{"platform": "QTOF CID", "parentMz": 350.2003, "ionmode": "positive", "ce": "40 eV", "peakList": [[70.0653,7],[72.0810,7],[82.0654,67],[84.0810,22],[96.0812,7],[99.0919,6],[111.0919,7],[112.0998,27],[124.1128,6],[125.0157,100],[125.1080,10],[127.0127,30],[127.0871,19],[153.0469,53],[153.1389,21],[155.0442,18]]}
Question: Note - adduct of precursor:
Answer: [M+H]+
Question: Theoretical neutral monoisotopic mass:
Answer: 349.1921
Question: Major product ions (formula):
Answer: 153.1389 C9H17N2+, 153.0469 C9H10Cl+, 127.0871 C6H11N2O+, 125.1080 C7H13N2+, 125.0157 C7H6Cl+, 112.0998 C6H12N2+, 84.0810 C5H10N+, 82.0654 C5H8N+
Question: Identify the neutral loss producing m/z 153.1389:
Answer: C10H12ClNO
Question: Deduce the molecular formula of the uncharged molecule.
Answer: C19H28ClN3O
Question: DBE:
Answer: 7
Question: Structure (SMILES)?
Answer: CCC(NC(=O)CN1CCC(N2CCCC2)C1)c1ccc(Cl)cc1
Question: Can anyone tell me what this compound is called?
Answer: 2-{[1,3'-bipyrrolidin]-1'-yl}-N-[1-(4-chlorophenyl)propyl]acetamide
